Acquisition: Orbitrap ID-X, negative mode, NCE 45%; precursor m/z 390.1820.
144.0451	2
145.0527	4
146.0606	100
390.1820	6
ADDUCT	[M-H]-
FORMULA	C23H25N3O3
FRAGMENTS	146.0606 C9H8NO-, 145.0527 C9H7NO-
GROUPS	amide; lactam; benzene ring; piperidine
SMILES	Cc1ccc(C(=O)N2CCC(NC(=O)Cc3ccc4c(c3)NC(=O)C4)CC2)cc1
